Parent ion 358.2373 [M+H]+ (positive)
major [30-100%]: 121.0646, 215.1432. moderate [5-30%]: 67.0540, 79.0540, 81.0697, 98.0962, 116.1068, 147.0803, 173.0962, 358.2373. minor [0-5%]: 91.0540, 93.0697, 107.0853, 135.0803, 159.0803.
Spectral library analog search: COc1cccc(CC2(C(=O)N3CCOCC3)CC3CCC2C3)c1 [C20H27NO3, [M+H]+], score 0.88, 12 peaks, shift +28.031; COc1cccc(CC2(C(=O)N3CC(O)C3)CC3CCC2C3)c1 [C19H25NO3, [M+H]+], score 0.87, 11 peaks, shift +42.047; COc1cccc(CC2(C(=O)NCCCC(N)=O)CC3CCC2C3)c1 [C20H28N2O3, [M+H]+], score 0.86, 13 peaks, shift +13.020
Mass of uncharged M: 357.2304
Formulas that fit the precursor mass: C20H33F2NS (-0.4 ppm), C22H31NO3 (-1.0 ppm), C13H33FN5O3P (-1.3 ppm), C17H31F4NO2 (+2.6 ppm), C15H31N7OS (-3.0 ppm); 12 CHNOPSFCl formulas within 5 ppm
Neutral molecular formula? C22H31NO3
Which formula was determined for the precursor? C22H32NO3+
Class-specific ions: 91.0540 = benzyl/tropylium
Double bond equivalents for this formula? 8
Write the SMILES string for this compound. COc1cccc(CC2(C(=O)NC3CCCCC3O)CC3CCC2C3)c1
Instrument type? Orbitrap ID-X
Which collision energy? stepped or merged NCE 20/30/60
